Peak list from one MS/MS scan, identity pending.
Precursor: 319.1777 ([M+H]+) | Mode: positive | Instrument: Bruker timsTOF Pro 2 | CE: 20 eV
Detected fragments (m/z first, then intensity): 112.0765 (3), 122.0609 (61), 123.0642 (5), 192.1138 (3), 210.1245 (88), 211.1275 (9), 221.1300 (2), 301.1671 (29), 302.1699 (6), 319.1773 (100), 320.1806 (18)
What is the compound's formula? C16H22N4O3. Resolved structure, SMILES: Cc1noc(CC2(O)CCCN(Cc3ncc(C4CC4)o3)C2)n1.
